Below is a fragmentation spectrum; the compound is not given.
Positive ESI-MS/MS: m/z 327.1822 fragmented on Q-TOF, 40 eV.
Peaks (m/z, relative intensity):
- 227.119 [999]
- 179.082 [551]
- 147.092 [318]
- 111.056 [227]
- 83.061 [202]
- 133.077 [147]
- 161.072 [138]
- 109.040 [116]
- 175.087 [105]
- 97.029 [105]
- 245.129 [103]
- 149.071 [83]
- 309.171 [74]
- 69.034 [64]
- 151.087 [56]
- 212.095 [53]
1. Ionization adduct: [M+H]+
2. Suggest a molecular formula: C18H22N4O2
3. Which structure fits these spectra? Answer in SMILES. CN1CCN(C(=O)C2CCOC2c2nccn2C)c2ccccc21
